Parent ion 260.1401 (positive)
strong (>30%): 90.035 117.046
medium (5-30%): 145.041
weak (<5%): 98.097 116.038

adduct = [M+H]+
formula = C14H17N3O2
smiles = n1cccc2cc(C(=O)N3CCCC(O)C3C)[nH]c12
instrument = Bruker timsTOF Pro 2
collision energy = 60 eV
ccs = 163.2
